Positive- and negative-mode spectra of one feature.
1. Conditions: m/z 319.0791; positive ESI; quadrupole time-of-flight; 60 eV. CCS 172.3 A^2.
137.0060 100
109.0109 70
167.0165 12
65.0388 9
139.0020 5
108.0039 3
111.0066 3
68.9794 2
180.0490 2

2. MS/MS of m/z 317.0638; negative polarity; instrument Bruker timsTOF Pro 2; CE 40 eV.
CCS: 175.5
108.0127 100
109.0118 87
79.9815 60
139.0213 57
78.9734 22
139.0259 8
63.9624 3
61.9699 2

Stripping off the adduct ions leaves 318.0718 from 319.0791 as [M+H]+, 318.0711 from 317.0638 as [M-H]-.
{"formula": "C12H18N2O4S2", "fragments": "from the [M+H]+ precursor, 167.0165 C8H7O2S+, 137.0060 C7H5OS+, 109.0109 C6H5S+", "smiles": "CCS(=O)(=O)NCCNC(=O)c1cc2c(s1)CCOC2"}
